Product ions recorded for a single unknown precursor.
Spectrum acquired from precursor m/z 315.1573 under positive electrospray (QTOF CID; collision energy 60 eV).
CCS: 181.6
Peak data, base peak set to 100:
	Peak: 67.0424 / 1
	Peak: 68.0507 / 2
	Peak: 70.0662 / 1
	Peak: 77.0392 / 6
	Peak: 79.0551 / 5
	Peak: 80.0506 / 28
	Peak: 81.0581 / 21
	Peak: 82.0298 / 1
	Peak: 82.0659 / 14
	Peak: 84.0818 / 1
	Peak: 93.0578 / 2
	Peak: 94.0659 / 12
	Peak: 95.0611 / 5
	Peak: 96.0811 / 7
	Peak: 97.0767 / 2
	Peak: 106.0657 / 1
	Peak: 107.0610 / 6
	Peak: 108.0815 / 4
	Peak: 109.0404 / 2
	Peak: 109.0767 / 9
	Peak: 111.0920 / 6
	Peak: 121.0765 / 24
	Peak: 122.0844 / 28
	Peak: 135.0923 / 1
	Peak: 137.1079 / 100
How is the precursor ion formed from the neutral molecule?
[M+H]+
Best-fit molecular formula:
C15H18N6O2
Which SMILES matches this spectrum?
COc1cnc(-c2noc(C(C)c3c(C)nn(C)c3C)n2)cn1
